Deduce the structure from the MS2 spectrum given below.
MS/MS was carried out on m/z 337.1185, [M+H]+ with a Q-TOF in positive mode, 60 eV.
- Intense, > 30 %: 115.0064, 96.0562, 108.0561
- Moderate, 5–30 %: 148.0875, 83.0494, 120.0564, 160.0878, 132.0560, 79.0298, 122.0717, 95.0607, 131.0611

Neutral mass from [M+H]+: 337.1185 - 1.0073 = 336.1112 Da.
Elemental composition C14H17ClN6O2 (+3.2 ppm, RDBE 9), picked from 83 formulas within 10 ppm.
Fragment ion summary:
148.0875 C8H10N3+, loss of C6H8ClN3O2
115.0064 C4H4ClN2+, loss of C10H14N4O2
108.0561 C5H6N3+, loss of C9H12ClN3O2
96.0562 C4H6N3+, loss of C10H12ClN3O2
83.0494 C5H7O+, loss of C9H11ClN6O
Structural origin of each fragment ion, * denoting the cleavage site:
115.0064 *Cn1cc(Cl)cn1
108.0561 *C(*)Nc1ccncn1
96.0562 *Nc1ccncn1
83.0494 *C1CCOCC1*
The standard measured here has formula C14H17ClN6O2 and structure O=C(Cn1cc(Cl)cn1)NC1CCOCC1Nc1ccncn1.
